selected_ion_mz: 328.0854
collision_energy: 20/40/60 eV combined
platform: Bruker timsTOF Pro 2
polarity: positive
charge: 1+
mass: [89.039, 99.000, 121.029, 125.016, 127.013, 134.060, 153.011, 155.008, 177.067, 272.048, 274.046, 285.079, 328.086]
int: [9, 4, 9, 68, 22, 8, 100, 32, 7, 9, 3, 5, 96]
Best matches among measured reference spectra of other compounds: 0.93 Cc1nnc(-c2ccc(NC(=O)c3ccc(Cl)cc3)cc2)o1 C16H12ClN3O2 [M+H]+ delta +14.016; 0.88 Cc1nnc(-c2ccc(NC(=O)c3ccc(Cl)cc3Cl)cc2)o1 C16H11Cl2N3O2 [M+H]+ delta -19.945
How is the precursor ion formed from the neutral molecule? [M+H]+
What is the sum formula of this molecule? C17H14ClN3O2
The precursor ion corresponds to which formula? C17H15ClN3O2+
Which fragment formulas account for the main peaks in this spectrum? 153.011 C8H6ClO+, 134.060 C8H8NO+, 125.016 C7H6Cl+, 89.039 C7H5+
Which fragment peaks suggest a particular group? 125.016 = chlorobenzyl
Enter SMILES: Cc1nnc(-c2ccc(NC(=O)c3cccc(Cl)c3C)cc2)o1
